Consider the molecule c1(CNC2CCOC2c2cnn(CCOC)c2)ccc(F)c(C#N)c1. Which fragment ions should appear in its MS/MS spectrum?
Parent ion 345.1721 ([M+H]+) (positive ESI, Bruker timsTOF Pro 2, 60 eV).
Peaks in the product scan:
95.061:2, 107.030:23 = C7H4F+, 107.061:2 = C6H7N2+, 108.025:3, 134.041:100 = C8H5FN+, 148.057:5 = C9H7FN+, 175.068:2 = C10H8FN2+
CCS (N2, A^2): 176.5
